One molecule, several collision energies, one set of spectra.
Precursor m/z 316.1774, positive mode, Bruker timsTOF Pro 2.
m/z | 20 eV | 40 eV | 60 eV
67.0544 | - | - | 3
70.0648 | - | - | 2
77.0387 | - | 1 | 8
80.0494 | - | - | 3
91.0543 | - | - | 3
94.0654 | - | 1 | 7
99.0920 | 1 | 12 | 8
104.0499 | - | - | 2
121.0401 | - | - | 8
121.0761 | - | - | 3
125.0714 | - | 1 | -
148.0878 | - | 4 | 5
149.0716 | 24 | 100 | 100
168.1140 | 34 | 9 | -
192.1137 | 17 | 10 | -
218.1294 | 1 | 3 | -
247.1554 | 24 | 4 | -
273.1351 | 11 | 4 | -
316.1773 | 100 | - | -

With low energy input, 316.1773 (C16H22N5O2+) is the prominent product ion; with high energy input, 149.0716 (C8H9N2O+) is.
adduct	[M+H]+
formula	C16H21N5O2
smiles	O=C(c1[nH]nc2c1CCCC2)N1CCN(Cc2ccon2)CC1
